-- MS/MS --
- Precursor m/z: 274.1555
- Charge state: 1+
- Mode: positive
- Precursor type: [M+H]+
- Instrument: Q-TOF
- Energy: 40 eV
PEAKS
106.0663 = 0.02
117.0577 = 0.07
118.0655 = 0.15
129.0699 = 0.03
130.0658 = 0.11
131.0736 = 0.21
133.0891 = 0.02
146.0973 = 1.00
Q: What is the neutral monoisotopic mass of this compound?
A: 273.1477
Q: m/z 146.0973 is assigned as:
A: C10H12N+
Q: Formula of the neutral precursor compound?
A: C15H19N3O2
Q: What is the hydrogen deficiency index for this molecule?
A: 8
Q: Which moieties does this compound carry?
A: amide, lactam, aniline nitrogen, benzene ring, piperazine
Q: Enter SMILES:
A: CC1CN(CC(=O)N2CCNC(=O)C2)c2ccccc21
